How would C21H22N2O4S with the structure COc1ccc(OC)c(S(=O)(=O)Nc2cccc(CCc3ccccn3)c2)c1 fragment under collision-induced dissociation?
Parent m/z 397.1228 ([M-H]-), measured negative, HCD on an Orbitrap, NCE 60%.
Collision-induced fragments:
303.1127,100.0 211.0628,19.0 197.1074,26.8[C13H13N2-] 137.0241,12.8 95.0136,13.5
